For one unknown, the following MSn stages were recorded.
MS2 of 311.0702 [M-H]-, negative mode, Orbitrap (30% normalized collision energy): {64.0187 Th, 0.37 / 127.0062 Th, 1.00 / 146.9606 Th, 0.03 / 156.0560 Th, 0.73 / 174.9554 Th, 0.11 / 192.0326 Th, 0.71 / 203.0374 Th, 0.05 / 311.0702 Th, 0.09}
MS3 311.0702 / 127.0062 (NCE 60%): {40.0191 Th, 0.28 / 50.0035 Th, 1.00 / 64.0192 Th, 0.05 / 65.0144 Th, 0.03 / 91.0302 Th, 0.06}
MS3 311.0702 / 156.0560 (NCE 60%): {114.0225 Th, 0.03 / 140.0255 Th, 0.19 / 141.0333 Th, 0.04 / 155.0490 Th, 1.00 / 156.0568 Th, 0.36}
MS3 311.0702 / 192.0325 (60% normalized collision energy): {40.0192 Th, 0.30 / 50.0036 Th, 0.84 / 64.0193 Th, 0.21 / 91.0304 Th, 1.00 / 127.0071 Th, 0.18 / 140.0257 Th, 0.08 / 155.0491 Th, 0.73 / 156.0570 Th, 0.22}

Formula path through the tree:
C16H12ClN4O-, minus C7H6ClNO gives C9H6N3-
C16H12ClN4O-, minus C7H5NO gives C9H7ClN3-
Question: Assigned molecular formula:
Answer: C16H13ClN4O
Question: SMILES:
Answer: Cc1c(C(=O)Nc2ccccc2)cnn1-c1cccnc1Cl
